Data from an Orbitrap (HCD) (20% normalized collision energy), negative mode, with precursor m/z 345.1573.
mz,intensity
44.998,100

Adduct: [M+HCOO]-
Formula: C16H20N4O2
Groups: urea, benzene ring
Smiles: Cc1ccc(NC(=O)NCCCn2ncccc2=O)c(C)c1
